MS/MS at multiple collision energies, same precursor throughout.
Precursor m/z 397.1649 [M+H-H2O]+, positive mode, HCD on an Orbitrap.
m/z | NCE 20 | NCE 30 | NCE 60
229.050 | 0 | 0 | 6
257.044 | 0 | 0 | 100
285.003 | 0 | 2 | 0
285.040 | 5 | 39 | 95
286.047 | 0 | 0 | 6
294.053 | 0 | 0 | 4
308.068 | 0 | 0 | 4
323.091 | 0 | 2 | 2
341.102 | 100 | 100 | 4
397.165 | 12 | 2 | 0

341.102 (C19H17O6+) is most intense at low collision energy but is overtaken by 257.044 (C14H9O5+) at high collision energy.
Determine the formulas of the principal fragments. 341.102 C19H17O6+, 285.040 C15H9O6+, 257.044 C14H9O5+
Formula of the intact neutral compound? C23H26O7
Proposed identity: Garcinone C
What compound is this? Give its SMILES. c12cc(O)c(CC=C(C)C)c(O)c1c(=O)c1c(CCC(C)(C)O)c(O)c(O)cc1o2
